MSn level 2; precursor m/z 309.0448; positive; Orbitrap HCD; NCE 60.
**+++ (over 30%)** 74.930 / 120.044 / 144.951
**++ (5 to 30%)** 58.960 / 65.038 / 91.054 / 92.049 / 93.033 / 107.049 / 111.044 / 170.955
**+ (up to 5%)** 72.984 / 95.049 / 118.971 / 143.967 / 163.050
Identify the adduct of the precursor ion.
[M+H]+
What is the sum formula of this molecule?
C14H13ClN2O2S
Are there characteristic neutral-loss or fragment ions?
91.054 = benzyl/tropylium
Double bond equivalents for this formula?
9
Assigned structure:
CCOc1ccccc1C=NNC(=O)c1ccc(Cl)s1
